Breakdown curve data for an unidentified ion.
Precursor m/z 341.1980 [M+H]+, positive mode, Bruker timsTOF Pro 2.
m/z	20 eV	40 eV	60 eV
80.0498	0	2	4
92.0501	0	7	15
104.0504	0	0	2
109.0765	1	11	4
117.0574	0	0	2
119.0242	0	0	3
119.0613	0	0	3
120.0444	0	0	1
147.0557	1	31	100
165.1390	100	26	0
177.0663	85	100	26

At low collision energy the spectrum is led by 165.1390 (C10H17N2+); at high energy, 147.0557 (C8H7N2O+) takes over.
1. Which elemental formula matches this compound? C19H24N4O2
2. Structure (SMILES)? CC(C)CN(Cc1ccccn1)C(=O)Nc1cnc2c(c1)COCC2
